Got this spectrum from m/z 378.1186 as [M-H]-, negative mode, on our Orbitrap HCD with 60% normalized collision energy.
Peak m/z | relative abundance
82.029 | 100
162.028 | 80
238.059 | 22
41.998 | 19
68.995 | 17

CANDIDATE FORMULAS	C9H18ClF4N9O (-0.1 ppm), C17H16F3N5O2 (+0.7 ppm), C9H20F3N7O4S (+2.4 ppm); 58 CHNOPSFCl formulas within 5 ppm
FORMULA	C17H16F3N5O2
DIAGNOSTIC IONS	41.998 = cyanate
NAME	N-[(5-oxopyrrolidin-3-yl)methyl]-3-{[4-(trifluoromethyl)pyrimidin-2-yl]amino}benzamide
SMILES	O=C1CC(CNC(=O)c2cccc(Nc3nccc(C(F)(F)F)n3)c2)CN1
